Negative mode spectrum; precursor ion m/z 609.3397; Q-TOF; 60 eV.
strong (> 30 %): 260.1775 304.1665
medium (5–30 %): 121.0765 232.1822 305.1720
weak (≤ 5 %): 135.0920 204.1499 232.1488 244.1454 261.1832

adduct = [2M-H]-
formula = C16H23N3O3
smiles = Cc1nc(C)c(C(=O)N2CCCC(CCC(=O)O)C2)nc1C
